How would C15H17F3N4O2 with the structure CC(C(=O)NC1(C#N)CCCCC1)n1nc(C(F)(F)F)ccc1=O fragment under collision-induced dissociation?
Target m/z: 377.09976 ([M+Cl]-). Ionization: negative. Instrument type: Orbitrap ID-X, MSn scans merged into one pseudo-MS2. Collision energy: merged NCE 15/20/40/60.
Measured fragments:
# mz,rel_int,ion
341.12291,100,C15H16F3N4O2-
191.04363,41,C7H6F3N2O-
377.09949,23,
149.00868,18,
314.11138,11,C14H15F3N3O2-
